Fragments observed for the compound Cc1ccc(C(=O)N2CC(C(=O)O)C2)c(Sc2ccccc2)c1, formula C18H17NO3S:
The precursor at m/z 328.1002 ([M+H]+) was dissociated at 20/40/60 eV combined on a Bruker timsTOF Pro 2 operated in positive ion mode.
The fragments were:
m/z	RA	assignment
184.035	443	C12H8S+
197.043	40	C13H9S+
198.049	20	C13H10S+
212.029	65	C13H8OS+
227.053	999	C14H11OS+
Collision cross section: 174.2
